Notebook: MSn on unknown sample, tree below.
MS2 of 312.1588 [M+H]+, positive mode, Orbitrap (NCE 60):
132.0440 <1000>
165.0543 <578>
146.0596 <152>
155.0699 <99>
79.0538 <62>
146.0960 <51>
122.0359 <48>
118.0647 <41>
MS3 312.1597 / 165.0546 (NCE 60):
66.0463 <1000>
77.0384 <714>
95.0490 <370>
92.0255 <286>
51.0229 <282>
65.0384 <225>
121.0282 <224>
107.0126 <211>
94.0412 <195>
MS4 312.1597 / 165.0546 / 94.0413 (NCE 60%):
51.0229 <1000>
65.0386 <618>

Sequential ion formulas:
C19H22NO3+, minus C10H13N gives C9H9O3+, minus C3H3O2 gives C6H6O+
Formula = C19H21NO3
Name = 1-(3,4-dimethoxybenzoyl)-2,3,4,5-tetrahydro-1H-1-benzazepine
Smiles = c1cccc2c1N(C(=O)c1ccc(OC)c(OC)c1)CCCC2
